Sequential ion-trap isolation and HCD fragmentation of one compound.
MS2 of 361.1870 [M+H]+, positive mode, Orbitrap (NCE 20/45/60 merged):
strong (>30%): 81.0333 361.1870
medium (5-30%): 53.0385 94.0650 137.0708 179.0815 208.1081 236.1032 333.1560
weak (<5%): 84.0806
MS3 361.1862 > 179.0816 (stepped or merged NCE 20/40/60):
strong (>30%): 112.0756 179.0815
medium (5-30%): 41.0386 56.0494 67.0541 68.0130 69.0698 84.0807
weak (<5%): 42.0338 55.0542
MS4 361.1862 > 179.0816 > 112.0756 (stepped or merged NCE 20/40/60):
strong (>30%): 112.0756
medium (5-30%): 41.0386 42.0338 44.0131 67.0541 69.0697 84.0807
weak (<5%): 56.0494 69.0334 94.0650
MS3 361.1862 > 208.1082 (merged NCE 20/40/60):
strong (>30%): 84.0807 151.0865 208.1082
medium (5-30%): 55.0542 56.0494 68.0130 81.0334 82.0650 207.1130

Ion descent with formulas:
C18H25N4O4+ -(C9H14N2O2)-> C9H11N2O2+ -(C3HNO)-> C6H10NO+
C18H25N4O4+ -(C8H11NO2)-> C10H14N3O2+
FORMULA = C18H24N4O4
SMILES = C1CCN(c2cc(=O)n(C)c(=O)n2CC)CC1C(=O)NCc1ccco1
NAME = 1-(3-ETHYL-1-METHYL-2,6-DIOXO-1,2,3,6-TETRAHYDROPYRIMIDIN-4-YL)-N-[(FURAN-2-YL)METHYL]PIPERIDINE-3-CARBOXAMIDE
